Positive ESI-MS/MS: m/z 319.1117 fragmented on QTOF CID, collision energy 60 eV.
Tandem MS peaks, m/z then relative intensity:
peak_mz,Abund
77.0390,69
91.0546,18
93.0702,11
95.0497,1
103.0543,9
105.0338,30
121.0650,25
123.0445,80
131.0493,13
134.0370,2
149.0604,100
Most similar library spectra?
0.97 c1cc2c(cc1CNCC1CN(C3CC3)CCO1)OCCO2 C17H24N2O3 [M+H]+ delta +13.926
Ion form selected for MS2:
[M+H]+
Monoisotopic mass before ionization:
318.1038
Provide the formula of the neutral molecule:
C16H18N2O3S
Top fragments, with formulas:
149.0604 C9H9O2+, 131.0493 C9H7O+, 123.0445 C7H7O2+, 121.0650 C8H9O+, 105.0338 C7H5O+, 93.0702 C7H9+, 91.0546 C7H7+, 77.0390 C6H5+
Groups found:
tertiary amine; benzene ring; morpholine; thiazole
Q: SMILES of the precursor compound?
C1(c2nccs2)CN(Cc2ccc3c(c2)OCCO3)CCO1
